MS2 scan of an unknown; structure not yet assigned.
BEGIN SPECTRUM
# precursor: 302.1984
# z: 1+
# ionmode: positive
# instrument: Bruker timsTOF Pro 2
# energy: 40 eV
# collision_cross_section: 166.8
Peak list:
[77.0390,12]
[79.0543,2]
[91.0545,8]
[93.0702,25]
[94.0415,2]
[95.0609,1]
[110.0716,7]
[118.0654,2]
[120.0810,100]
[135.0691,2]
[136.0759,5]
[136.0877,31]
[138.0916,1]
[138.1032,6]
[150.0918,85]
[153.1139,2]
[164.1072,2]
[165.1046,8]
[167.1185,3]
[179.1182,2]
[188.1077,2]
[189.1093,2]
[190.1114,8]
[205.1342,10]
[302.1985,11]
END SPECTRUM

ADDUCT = [M+H]+
FORMULA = C16H23N5O
SMILES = COc1c(C)cnc(CNC2CCc3nc(C)nn3C2)c1C
